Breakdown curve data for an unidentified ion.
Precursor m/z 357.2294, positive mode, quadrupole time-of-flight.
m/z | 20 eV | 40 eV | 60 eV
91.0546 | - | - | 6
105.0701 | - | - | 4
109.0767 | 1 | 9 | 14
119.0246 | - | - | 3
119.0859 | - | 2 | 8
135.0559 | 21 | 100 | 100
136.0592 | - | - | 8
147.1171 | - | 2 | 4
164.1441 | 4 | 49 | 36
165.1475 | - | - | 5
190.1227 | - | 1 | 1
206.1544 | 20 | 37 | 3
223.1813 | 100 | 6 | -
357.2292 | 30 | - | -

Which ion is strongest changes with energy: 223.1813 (C13H23N2O+) at the low end, 135.0559 (C7H7N2O+) at the high end.
adduct: [M+H]+
fragments: 223.1813 C13H23N2O+; 206.1544 C13H20NO+; 164.1441 C11H18N+; 135.0559 C7H7N2O+; 109.0767 C6H9N2+
formula: C20H28N4O2
smiles: CC(=O)NC1(CNC(=O)Nc2ccnc(C)c2)C2CC3CC(C2)CC1C3
name: N-[2-({[(2-methylpyridin-4-yl)carbamoyl]amino}methyl)adamantan-2-yl]acetamide
